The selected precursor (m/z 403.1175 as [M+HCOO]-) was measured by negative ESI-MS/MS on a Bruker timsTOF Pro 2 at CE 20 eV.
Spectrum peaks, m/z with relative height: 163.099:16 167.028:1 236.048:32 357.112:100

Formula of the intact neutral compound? C18H19ClN4O2
Connectivity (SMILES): C1c2nnc(C3CC3)n2CCN1C(=O)C1CCOc2ccc(Cl)cc21
